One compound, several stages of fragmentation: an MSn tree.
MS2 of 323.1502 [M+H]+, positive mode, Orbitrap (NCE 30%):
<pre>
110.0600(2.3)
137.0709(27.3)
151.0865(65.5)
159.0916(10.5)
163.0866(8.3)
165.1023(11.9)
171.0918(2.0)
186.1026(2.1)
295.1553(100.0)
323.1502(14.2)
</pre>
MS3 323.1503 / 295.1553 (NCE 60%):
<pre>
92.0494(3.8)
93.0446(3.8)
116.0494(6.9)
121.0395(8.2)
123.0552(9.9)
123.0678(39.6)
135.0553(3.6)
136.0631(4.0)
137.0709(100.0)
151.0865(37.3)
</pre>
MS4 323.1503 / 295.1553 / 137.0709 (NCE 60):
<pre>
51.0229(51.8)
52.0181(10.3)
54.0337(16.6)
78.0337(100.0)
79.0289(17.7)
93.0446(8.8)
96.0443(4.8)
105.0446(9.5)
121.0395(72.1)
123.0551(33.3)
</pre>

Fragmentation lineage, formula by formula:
C18H19N4O2+, minus CO gives C17H19N4O+, minus C10H10N2 gives C7H9N2O+
Question: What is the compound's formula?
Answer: C18H18N4O2
Question: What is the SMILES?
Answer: COc1cc(N2CCN(Cc3cccc(C#N)c3)CC2=O)ccn1
